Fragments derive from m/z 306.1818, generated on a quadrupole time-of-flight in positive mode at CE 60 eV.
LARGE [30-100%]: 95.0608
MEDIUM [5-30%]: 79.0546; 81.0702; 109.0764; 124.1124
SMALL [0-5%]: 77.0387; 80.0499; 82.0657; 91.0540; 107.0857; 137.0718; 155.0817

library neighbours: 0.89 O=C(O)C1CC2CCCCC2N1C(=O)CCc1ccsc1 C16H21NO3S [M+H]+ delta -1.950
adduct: [M+H]+
candidate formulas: C9H23N9OS (-0.3 ppm), C13H24FN3O4 (-1.8 ppm), C16H23N3O3 (+1.9 ppm), C14H22F3N3O (+9.9 ppm); 16 CHNOPSFCl formulas within 10 ppm
formula: C16H23N3O3
fragments: 124.1124 C8H14N+; 109.0764 C6H9N2+; 95.0608 C5H7N2+; 81.0702 C6H9+; 79.0546 C6H7+
smiles: Cn1nccc1CCC(=O)N1C(C(=O)O)CC2CCCCC21
name: 1-[3-(1-methyl-1H-pyrazol-5-yl)propanoyl]-octahydro-1H-indole-2-carboxylic acid
